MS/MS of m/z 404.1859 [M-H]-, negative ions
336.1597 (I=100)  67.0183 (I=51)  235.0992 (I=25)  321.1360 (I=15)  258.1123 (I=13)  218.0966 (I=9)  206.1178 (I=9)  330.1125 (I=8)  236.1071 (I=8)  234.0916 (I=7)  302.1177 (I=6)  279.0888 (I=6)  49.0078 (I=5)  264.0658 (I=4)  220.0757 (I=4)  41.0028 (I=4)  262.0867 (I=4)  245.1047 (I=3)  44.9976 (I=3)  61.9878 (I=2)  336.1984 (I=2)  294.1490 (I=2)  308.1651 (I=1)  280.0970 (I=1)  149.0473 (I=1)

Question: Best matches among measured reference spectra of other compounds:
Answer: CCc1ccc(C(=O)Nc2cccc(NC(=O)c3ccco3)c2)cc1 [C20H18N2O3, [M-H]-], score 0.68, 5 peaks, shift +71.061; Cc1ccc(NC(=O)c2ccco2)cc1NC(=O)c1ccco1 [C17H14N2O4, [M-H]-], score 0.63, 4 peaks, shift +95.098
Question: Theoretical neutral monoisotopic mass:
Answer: 405.1940
Question: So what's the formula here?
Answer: C25H27NO4
Question: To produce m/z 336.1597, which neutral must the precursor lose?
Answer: C4H4O
Question: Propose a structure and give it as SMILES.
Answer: CCCCOC(=O)C1=C(C)NC2=C(C(=O)CC(c3ccccc3)C2)C1c1ccco1
Question: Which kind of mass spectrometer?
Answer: Orbitrap ID-X
Question: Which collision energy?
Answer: 45% (normalized)
